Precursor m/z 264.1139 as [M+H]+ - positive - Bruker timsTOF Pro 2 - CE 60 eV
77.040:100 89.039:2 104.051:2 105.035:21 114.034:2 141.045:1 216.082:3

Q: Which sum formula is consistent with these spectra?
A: C16H13N3O
Q: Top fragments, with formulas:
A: 105.035 C7H5O+, 77.040 C6H5+
Q: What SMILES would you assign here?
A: N(C(=O)c1ccccc1)c1c[nH]nc1-c1ccccc1
Q: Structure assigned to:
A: N-(3-phenyl-1H-pyrazol-4-yl)benzamide
